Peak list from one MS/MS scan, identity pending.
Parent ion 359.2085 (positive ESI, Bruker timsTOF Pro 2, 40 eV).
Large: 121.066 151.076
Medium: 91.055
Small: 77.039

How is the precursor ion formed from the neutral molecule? [M+H]+
Neutral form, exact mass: 358.2005
What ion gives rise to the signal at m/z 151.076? C9H11O2+
Interpret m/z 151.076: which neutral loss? C10H16N4O
Based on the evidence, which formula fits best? C19H26N4O3
RDBE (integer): 9
Proposed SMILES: COc1ccc(CNCC2CC(=O)N(C)C2c2nccn2C)c(OC)c1
Name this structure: (4S,5R)-4-({[(2,4-dimethoxyphenyl)methyl]amino}methyl)-1-methyl-5-(1-methyl-1H-imidazol-2-yl)pyrrolidin-2-one
